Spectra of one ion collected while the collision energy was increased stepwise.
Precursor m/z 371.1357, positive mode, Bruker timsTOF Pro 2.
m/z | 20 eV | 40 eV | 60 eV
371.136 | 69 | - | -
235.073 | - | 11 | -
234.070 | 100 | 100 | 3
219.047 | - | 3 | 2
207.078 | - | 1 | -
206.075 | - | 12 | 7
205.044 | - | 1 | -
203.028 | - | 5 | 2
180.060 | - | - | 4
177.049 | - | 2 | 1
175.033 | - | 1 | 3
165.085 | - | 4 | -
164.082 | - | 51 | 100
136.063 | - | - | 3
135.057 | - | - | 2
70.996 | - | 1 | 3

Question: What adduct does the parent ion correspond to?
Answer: [M+H]+
Question: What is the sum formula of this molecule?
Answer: C16H20F2N4O2S
Question: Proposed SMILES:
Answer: C(c1csc(-c2c(C)c(C)nn(C)c2=O)n1)N1CCOC(C(F)F)C1
Question: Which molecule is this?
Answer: 4-(4-{[2-(difluoromethyl)morpholin-4-yl]methyl}-1,3-thiazol-2-yl)-2,5,6-trimethyl-2,3-dihydropyridazin-3-one
